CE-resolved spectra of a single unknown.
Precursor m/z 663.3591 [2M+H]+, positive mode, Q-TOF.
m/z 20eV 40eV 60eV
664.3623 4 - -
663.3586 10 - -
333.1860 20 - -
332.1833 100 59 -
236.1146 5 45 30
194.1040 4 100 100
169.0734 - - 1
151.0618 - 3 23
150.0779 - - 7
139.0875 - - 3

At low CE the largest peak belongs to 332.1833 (C15H22N7O2+); by high CE, 194.1040 (C8H12N5O+) is largest.
FRAGMENTS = 332.1833 C15H22N7O2+; 236.1146 C10H14N5O2+; 194.1040 C8H12N5O+; 151.0618 C6H7N4O+
FORMULA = C15H21N7O2
SMILES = Cc1n[nH]c(C)c1C1COCCN1C(=O)c1nc2n(n1)CCCN2
NAME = 3-(3,5-dimethyl-1H-pyrazol-4-yl)-4-{4H,5H,6H,7H-[1,2,4]triazolo[1,5-a]pyrimidine-2-carbonyl}morpholine
